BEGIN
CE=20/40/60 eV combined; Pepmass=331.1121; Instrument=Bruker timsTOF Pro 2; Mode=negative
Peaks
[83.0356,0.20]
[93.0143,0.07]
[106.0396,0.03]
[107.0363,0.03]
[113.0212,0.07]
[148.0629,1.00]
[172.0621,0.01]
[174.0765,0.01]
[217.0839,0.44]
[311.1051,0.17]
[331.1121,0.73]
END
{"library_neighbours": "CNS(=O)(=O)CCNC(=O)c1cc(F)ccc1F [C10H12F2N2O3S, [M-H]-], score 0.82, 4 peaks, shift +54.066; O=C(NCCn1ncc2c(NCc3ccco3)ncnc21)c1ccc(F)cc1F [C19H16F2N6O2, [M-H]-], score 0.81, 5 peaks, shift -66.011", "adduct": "[M-H]-", "formula": "C15H14F2N6O", "neutral_losses": "FH (hydrogen fluoride) to 311.1051", "smiles": "Cc1cc(NCCNC(=O)c2ccc(F)cc2F)n2ncnc2n1"}
